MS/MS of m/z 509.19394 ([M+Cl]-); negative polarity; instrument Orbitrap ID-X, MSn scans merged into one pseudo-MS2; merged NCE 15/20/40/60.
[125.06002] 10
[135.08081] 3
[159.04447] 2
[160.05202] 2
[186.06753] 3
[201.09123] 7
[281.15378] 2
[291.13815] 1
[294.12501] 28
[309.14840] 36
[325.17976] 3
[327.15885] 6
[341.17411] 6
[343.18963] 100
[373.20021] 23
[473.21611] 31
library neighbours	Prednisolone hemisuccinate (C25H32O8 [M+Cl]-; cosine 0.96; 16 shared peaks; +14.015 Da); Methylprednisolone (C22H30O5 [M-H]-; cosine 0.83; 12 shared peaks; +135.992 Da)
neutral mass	474.2254
candidate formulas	C24H36F2O5S (-1.3 ppm), C24H40Cl2N2OS (+1.5 ppm), C30H32ClFN2 (+1.5 ppm), C26H34O8 (-1.7 ppm); 97 CHNOPSFCl formulas within 5 ppm
formula	C26H34O8
fragments	473.21611 C26H33O8-; 201.09123 C13H13O2-; 186.06753 C12H10O2-; 125.06002 C7H9O2-
class	Pregnane steroids
smiles	O(CC(=O)C1(O)CCC2C3CC(C)C4=CC(=O)C=CC4(C)C3C(O)CC21C)C(=O)CCC(=O)O
name	Methylprednisolone hemisuccinate
